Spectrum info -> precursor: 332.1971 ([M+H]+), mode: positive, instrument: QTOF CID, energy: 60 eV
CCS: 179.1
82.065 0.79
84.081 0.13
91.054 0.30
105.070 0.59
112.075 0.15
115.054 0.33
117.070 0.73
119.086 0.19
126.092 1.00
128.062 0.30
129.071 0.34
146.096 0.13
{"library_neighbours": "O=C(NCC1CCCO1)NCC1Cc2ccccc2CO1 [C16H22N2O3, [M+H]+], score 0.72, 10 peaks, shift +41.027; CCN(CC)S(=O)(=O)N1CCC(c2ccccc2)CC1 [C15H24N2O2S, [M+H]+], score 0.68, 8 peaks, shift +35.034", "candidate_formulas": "C18H25N3O3 (+0.7 ppm), C18H28ClF2N (+6.0 ppm), C16H24F3N3O (+8.1 ppm), C10H26FN5O6 (+9.4 ppm); 23 CHNOPSFCl formulas within 10 ppm", "formula": "C18H25N3O3", "fragments": "126.092 C7H12NO+, 117.070 C9H9+, 82.065 C5H8N+", "smiles": "CN1CCC(CNC(=O)NCC2Cc3ccccc3CO2)CC1=O"}
